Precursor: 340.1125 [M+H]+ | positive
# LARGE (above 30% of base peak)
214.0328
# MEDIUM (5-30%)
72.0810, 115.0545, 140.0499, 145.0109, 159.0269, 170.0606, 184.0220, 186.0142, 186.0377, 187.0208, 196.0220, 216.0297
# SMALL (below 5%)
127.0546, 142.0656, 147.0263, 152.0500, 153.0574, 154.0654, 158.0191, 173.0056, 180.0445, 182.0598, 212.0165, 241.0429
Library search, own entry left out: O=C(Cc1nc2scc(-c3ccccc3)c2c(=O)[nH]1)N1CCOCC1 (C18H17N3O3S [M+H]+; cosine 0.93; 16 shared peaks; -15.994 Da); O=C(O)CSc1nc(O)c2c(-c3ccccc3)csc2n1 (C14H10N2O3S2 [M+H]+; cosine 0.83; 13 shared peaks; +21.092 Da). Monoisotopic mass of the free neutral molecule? 339.1041. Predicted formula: C18H17N3O2S. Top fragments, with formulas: 241.0429 C13H9N2OS+, 186.0142 C9H4N3S+, 72.0810 C4H10N+. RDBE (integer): 12. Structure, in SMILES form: O=C(Cc1nc2scc(-c3ccccc3)c2c(=O)[nH]1)N1CCCC1. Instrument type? Bruker timsTOF Pro 2. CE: 60 eV. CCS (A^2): 180.8.
